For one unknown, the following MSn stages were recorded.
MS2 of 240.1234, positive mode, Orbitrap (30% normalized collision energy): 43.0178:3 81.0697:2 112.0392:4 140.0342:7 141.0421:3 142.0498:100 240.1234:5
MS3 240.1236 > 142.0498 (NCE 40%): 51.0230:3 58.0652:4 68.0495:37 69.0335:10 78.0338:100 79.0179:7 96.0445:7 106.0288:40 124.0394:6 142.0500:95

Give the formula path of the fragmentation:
C12H18NO4+ -(C6H10O)-> C6H8NO3+
What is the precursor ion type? [M+H]+. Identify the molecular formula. C12H17NO4. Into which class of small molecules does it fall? Pyridines and derivatives / Hydropyridines. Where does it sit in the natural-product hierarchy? Alkaloids > Nicotinic acid alkaloids. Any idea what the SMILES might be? Cc1cc2c(c(=O)[nH]1)OC(C(O)CC(C)C)O2. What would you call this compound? Dihydroisoflavipucine. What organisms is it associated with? Aspergillus terreus.
